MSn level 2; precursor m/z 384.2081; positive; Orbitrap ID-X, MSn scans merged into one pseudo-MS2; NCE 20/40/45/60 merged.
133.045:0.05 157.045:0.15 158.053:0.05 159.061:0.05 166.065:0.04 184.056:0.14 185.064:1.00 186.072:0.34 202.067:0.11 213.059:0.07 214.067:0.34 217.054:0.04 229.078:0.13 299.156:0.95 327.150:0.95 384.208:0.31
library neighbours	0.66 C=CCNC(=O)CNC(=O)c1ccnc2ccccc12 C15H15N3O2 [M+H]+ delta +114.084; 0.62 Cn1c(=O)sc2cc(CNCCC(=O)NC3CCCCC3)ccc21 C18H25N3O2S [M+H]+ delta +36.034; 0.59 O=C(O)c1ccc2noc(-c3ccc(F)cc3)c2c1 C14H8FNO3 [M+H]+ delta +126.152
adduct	[M+H]+
formula	C22H26FN3O2
class	Organoheterocyclic compounds > Pyridines and derivatives > Phenylpyridines
smiles	Cc1c(F)cc(C(=O)NC2CC2)cc1-c1ccc(C(=O)NCC(C)(C)C)cn1
name	Losmapimod
